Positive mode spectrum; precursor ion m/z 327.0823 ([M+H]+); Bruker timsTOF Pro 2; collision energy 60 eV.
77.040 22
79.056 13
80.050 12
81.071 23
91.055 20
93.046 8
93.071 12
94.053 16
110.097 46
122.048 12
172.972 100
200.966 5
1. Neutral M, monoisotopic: 326.0742
2. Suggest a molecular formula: C13H19BrN4O
3. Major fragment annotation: 172.972 C5H6BrN2+; 110.097 C7H12N+; 91.055 C7H7+; 81.071 C6H9+; 77.040 C6H5+
4. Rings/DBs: 6
5. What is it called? 1-{8-amino-6-azaspiro[3.4]octan-6-yl}-2-(4-bromo-1-methyl-1H-pyrazol-5-yl)ethan-1-one
6. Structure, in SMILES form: Cn1ncc(Br)c1CC(=O)N1CC(N)C2(CCC2)C1
